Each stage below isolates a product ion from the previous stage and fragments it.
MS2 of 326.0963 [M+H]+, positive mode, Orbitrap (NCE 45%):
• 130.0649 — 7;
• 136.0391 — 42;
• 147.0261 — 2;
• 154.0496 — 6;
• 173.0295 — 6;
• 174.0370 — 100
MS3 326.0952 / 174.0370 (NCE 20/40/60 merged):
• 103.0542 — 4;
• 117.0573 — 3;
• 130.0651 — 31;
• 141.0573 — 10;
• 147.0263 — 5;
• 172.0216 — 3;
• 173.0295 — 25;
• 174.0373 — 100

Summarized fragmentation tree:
C17H16N3O2S+, minus C7H8N2O2 gives C10H8NS+
formula: C17H15N3O2S
smiles: c1ccc(C(=O)NCc2cccnc2-c2ccsc2)c(OC)n1
